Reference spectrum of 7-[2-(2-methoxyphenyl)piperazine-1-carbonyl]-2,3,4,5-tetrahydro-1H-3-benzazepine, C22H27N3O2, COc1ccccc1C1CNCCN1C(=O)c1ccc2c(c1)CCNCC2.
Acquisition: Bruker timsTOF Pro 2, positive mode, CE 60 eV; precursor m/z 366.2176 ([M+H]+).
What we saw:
91.054 250 = C7H7+ / 115.054 468 = C9H7+ / 117.070 895 = C9H9+ / 119.086 138 = C9H11+ / 128.061 167 = C10H8+ / 129.069 267 = C10H9+ / 131.074 135 = C9H9N+ / 144.081 291 = C10H10N+ / 145.065 1000 = C10H9O+ / 157.065 355 = C11H9O+ / 160.076 185 = C10H10NO+ / 174.092 239 = C11H12NO+ / 175.099 206 = C11H13NO+ / 188.107 580 = C12H14NO+ / 217.133 135 = C13H17N2O+
Ion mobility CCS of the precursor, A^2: 196.9
